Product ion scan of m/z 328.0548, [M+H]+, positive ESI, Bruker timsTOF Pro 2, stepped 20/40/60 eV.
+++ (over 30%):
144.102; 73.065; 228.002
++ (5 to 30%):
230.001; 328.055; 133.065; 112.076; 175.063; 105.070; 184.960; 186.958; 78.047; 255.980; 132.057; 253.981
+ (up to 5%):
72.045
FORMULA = C14H18BrNO3
NAME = 1-(7-bromo-2,3,4,5-tetrahydro-1,4-benzoxazepin-4-yl)-2-methoxybutan-1-one
SMILES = CCC(OC)C(=O)N1CCOc2ccc(Br)cc2C1
